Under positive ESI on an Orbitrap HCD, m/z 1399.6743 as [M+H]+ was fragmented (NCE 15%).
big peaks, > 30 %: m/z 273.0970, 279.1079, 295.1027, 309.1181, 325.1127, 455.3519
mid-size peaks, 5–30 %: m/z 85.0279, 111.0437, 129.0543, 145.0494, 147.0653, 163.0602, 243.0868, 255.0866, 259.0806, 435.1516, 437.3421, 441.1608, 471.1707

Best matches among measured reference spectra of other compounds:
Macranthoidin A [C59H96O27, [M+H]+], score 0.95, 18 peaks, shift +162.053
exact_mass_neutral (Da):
1398.6667
Identify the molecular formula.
C65H106O32
Annotate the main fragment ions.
471.1707 C18H31O14+; 325.1127 C12H21O10+; 309.1181 C12H21O9+; 295.1027 C11H19O9+; 279.1079 C11H19O8+; 259.0806 C11H15O7+; 129.0543 C6H9O3+; 85.0279 C4H5O2+
Double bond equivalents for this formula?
13
What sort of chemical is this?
Lipids and lipid-like molecules > Prenol lipids
What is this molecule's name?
Macranthoidin B
Translate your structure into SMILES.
CC1OC(OC2C(OC3CCC4(C)C(CCC5(C)C4CC=C4C6CC(C)(C)CCC6(C(=O)OC6OC(COC7OC(CO)C(O)C(O)C7O)C(O)C(O)C6O)CCC45C)C3(C)CO)OCC(O)C2O)C(O)C(OC2OC(CO)C(OC3OC(CO)C(O)C(O)C3O)C(O)C2O)C1O
